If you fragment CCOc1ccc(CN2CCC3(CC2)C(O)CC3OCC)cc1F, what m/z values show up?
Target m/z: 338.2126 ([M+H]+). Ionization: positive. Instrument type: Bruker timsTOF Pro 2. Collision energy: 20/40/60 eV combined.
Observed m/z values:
strong (>30%): 125.0409 [C7H6FO+] 153.0720 [C9H10FO+] 338.2132 [C19H29FNO3+]
medium (5-30%): 77.0396 105.0343
